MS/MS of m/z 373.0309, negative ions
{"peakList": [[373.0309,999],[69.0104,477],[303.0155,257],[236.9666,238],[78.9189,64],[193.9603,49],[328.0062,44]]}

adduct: [M-H]-
formula: C16H15BrN4O2
fragments: 303.0155 C14H12BrN2O-, 236.9666 C9H6BrN2O-, 69.0104 C2HN2O-
rdbe: 11
groups: amide; benzene ring; indole; piperidine; aryl bromide
name: 3-bromo-2-[2-(1,2,4-oxadiazol-3-yl)piperidine-1-carbonyl]-1H-indole
smiles: C1CCN(C(=O)c2[nH]c3ccccc3c2Br)C(c2ncon2)C1
instrument: Bruker timsTOF Pro 2
collision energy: 20 eV
ccs: 177.3
